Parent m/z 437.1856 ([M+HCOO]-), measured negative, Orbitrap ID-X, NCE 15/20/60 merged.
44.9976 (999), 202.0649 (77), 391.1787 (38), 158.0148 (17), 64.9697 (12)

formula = C19H28N4O3S
precursor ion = C20H29N4O5S-
fragments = 202.0649 C7H12N3O2S-
smiles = CCC(C)NC(=O)c1ccc(Cn2nc(C)c(S(=O)(=O)N(C)C)c2C)cc1
name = N-(BUTAN-2-YL)-4-{[4-(DIMETHYLSULFAMOYL)-3,5-DIMETHYL-1H-PYRAZOL-1-YL]METHYL}BENZAMIDE
